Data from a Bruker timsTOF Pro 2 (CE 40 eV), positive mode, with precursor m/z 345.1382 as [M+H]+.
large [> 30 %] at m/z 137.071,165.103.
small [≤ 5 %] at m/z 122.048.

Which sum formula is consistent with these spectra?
C17H20N4O2S
Structure, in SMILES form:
CCn1nc(C(C)C)cc1C(=O)Nc1nc2c(OC)cccc2s1
Compound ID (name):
1-ethyl-N-(4-methoxy-1,3-benzothiazol-2-yl)-3-(propan-2-yl)-1H-pyrazole-5-carboxamide
